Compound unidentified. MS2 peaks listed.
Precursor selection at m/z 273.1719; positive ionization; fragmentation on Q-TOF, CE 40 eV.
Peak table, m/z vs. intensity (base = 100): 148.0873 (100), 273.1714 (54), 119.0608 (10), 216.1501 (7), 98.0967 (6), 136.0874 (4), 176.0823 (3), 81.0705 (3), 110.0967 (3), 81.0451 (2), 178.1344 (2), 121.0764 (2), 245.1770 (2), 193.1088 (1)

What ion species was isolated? [M+H]+. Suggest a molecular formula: C15H20N4O. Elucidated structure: N1(c2ccnc(C3CC3)n2)CC(=O)NC2CCCCC21.
